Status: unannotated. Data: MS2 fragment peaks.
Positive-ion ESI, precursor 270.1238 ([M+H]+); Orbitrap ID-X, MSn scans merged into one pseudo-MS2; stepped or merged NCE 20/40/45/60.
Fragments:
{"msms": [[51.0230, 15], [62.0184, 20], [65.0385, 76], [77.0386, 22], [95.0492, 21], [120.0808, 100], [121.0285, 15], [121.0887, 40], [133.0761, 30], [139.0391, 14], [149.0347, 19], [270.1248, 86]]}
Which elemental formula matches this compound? C15H15N3O2
Which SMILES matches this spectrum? CN(C)c1ccc(N=Nc2ccc(C(=O)O)cc2)cc1
